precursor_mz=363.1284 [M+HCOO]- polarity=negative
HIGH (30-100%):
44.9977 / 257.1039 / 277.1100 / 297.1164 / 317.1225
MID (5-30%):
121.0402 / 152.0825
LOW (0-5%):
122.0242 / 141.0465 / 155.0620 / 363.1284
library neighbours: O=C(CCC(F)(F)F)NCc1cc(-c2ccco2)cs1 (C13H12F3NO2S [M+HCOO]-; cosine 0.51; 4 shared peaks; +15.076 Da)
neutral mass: 318.1304
candidate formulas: C13H17F3N4O2 (-0.5 ppm), C16H16F2N4O (+3.1 ppm), C16H24F2S2 (+4.6 ppm); 24 CHNOPSFCl formulas within 5 ppm
formula: C13H17F3N4O2
fragments: 297.1164 C13H15F2N4O2-; 277.1100 C13H14FN4O2-; 257.1039 C13H13N4O2-
smiles: CC(C(=O)N1CC(C(N)=O)C(C(F)(F)F)C1)c1cnn(C)c1
instrument: Orbitrap ID-X
collision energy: NCE 15
